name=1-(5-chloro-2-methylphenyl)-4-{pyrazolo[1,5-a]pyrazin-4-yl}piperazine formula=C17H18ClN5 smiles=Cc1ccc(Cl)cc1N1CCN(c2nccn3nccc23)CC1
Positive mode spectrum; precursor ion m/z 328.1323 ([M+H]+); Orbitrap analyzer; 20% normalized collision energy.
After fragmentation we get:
(328.1321, 999) C17H19ClN5+; (161.0820, 850) C8H9N4+; (187.0978, 67) C10H11N4+; (194.0730, 47) C11H13ClN+
